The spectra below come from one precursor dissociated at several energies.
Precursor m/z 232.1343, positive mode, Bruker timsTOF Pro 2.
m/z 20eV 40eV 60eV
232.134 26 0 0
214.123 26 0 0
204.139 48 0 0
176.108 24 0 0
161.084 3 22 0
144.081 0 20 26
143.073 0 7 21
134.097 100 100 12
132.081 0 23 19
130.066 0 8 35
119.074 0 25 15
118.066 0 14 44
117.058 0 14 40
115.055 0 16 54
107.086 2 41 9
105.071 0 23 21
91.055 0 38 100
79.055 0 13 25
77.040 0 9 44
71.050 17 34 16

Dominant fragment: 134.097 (C9H12N+) at low energy, 91.055 (C7H7+) at high energy.
{"adduct": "[M+H-H2O]+", "fragments": "214.123 C14H16NO+; 204.139 C13H18NO+; 176.108 C11H14NO+; 161.084 C10H11NO+; 144.081 C10H10N+; 143.073 C10H9N+; 134.097 C9H12N+; 132.081 C9H10N+", "formula": "C14H19NO3", "smiles": "c1(CO)cc(NC(=O)C2CCCO2)c(C)cc1C"}
